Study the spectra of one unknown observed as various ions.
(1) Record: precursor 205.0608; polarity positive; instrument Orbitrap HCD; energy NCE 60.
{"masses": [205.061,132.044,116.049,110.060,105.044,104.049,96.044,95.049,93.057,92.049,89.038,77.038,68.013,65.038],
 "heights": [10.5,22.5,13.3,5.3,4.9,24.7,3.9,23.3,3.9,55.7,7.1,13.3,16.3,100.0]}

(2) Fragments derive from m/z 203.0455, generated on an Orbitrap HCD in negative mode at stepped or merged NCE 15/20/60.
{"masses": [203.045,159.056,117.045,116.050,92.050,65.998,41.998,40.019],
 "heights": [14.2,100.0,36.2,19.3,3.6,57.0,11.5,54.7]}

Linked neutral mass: 204.0535 from 205.0608 as [M+H]+; 204.0528 from 203.0455 as [M-H]-
formula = C10H8N2O3
fragments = from the [M+H]+ precursor, 77.038 C6H5+, 68.013 C3H2NO+
name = 5-oxo-1-phenyl-2,5-dihydro-1H-pyrazole-3-carboxylic acid
smiles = O=C(O)c1cc(=O)n(-c2ccccc2)[nH]1
